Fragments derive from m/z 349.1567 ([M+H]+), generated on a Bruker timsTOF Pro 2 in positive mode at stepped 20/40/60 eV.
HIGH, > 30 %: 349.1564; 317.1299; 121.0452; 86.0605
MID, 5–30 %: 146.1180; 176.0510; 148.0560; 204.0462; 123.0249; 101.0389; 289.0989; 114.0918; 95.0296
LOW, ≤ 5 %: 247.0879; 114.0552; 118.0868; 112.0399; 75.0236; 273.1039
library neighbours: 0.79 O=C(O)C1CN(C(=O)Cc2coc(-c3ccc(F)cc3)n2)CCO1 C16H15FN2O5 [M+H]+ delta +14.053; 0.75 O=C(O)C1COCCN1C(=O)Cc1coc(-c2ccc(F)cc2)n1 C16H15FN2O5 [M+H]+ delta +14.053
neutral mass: 348.1485
formula: C18H21FN2O4
fragments: 317.1299 C17H18FN2O3+, 289.0989 C15H14FN2O3+, 204.0462 C11H7FNO2+, 176.0510 C10H7FNO+, 148.0560 C9H7FN+, 146.1180 C7H16NO2+, 114.0918 C6H12NO+, 86.0605 C4H8NO+
smiles: COCCC1COCCN1C(=O)Cc1coc(-c2ccc(F)cc2)n1
